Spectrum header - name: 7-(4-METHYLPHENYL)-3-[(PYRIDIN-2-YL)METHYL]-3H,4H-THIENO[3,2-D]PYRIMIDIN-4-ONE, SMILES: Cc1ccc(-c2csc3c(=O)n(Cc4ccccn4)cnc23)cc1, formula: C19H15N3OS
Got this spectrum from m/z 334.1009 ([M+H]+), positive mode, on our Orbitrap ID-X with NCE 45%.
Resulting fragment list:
dominant [> 30 %]: [110.0597]
intermediate [5–30 %]: [65.0384, 92.0492 [C6H6N+], 291.0948, 334.1002 [C19H16N3OS+]]
minor [≤ 5 %]: [80.0492 [C5H6N+], 227.0635 [C13H11N2S+], 242.0503 [C13H10N2OS+]]
